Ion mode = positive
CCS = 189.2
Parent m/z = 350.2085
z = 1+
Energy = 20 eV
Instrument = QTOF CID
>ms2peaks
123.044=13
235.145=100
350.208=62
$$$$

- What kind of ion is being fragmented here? [M+H]+
- Best-fit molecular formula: C18H27N3O4
- Fragment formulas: 235.145 C13H19N2O2+; 123.044 C7H7O2+
- Annotation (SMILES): Cc1coc(C)c1C(=O)N1CCN(C(C)C(=O)N2CCOCC2)CC1
